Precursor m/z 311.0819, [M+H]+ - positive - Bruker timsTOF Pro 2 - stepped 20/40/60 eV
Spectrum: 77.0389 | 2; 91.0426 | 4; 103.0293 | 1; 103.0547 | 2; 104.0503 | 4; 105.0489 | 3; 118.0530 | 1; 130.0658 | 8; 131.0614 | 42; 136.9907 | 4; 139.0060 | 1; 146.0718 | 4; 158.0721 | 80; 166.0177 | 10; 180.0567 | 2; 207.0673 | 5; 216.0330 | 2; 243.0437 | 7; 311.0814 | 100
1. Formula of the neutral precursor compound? C15H11ClN6
2. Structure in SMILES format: N#Cc1cnc(NCc2ccc(-n3cccn3)nc2)c(Cl)c1
